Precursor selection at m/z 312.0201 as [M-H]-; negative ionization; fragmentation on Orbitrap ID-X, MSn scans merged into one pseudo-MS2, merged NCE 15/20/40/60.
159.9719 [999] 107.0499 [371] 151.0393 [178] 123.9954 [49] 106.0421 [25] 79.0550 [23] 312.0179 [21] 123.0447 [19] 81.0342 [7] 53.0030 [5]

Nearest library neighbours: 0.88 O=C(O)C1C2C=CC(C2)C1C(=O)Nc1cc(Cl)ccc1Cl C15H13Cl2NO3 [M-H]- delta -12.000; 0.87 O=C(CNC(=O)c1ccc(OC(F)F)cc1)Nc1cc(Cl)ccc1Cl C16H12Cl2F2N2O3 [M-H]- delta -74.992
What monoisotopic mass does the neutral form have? 313.0272
Determine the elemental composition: C14H13Cl2NO3
Tentative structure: O=C(O)C1CC=CCC1C(=O)Nc1cc(Cl)ccc1Cl
